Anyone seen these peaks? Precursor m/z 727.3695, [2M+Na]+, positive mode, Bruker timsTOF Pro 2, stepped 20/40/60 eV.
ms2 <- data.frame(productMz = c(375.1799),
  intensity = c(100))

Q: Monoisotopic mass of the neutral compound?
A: 352.1899
Q: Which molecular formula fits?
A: C20H24N4O2
Q: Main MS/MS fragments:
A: 375.1799 C20H24N4NaO2+
Q: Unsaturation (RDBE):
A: 11
